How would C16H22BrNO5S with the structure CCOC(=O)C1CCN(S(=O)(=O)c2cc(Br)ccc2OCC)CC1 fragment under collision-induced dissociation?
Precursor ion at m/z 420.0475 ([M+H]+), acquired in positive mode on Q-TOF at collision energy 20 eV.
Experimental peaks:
420.0476 (764, C16H23BrNO5S+), 377.9951 (54), 374.0057 (999, C14H17BrNO4S+), 350.0001 (27), 346.0109 (947, C13H17BrNO3S+), 291.9633 (225, C9H11BrNO3S+), 262.9386 (34, C8H8BrO3S+), 220.0641 (25, C8H14NO4S+), 218.9111 (60, C6H4BrO2S+), 156.1020 (26, C8H14NO2+), 126.0541 (31, C6H8NO2+), 98.0604 (24, C5H8NO+)
